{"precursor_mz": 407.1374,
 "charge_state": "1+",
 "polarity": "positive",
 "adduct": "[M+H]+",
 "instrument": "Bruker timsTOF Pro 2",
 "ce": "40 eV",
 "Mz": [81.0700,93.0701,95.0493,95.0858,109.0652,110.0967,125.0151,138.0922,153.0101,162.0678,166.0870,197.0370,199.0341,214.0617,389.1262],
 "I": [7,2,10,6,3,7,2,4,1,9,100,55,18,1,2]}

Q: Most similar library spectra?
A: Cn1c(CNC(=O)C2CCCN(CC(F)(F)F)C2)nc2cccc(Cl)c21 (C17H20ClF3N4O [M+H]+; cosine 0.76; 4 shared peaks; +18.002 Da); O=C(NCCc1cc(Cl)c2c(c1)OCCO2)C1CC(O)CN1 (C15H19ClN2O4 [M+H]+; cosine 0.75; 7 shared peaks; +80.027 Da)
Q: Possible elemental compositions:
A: C20H23ClN2O5 (+1.4 ppm), C24H17F3N2O (+2.0 ppm), C16H33ClFO2PS2 (-7.6 ppm), C14H22N4O10 (-8.5 ppm); 177 CHNOPSFCl formulas within 10 ppm
Q: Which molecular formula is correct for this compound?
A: C20H23ClN2O5
Q: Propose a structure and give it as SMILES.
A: O=C(CN1C(=O)C2CCCCC2C1=O)NCCc1cc(Cl)c2c(c1)OCCO2
